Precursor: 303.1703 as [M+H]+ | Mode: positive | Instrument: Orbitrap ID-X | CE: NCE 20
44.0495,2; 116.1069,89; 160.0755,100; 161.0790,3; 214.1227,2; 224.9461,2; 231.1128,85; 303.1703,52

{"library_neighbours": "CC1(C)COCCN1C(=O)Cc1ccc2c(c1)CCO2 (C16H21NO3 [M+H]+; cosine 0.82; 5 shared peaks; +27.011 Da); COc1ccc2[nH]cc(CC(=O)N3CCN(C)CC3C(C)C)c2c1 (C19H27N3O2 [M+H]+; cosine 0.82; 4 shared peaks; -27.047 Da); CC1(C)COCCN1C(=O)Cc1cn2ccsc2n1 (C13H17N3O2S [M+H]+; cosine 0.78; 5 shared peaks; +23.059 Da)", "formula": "C17H22N2O3", "precursor_ion": "C17H23N2O3+", "smiles": "C1(C)(C)COCCN1C(=O)Cc1c[nH]c2cccc(OC)c12"}
